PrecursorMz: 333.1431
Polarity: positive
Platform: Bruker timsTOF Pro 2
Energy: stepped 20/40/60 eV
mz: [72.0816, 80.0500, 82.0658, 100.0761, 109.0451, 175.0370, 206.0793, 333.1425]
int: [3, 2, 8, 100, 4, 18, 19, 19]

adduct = [M+H]+
formula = C15H19F3N2O3
smiles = O(c1cccc(CN(C)C(=O)C2NCCOC2C)c1)C(F)(F)F
name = (2R,3S)-N,2-dimethyl-N-{[3-(trifluoromethoxy)phenyl]methyl}morpholine-3-carboxamide
